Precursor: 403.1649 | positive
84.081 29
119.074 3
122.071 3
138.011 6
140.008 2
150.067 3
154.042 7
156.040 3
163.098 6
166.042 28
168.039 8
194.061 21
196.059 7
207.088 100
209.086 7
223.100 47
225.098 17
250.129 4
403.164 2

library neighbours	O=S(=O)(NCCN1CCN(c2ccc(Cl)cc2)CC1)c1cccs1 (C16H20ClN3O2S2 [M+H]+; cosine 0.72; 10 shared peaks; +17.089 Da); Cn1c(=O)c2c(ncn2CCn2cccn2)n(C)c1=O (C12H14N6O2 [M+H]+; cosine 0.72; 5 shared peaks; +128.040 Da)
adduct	[M+H]+
neutral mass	402.1571
formula	C19H23ClN6O2
fragments	223.100 C12H16ClN2+; 207.088 C9H11N4O2+; 84.081 C5H10N+
rdbe	11
smiles	Cn1c(=O)c2c(ncn2CCN2CCN(c3ccccc3Cl)CC2)n(C)c1=O
instrument	Bruker timsTOF Pro 2
collision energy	40 eV
ccs	195.9
